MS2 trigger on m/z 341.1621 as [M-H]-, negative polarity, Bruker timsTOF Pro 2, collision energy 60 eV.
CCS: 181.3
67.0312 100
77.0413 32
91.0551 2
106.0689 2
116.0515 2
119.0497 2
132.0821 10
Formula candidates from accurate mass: C17H30Cl2F2 (+0.3 ppm), C18H22N4O3 (+0.5 ppm), C14H26F3N2O2P (+2.9 ppm), C13H28FN2O5P (-7.6 ppm); 48 CHNOPSFCl formulas within 10 ppm. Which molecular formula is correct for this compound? C18H22N4O3. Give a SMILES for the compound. CC(Cn1cccn1)NC(=O)C1COCC(=O)N1Cc1ccccc1.
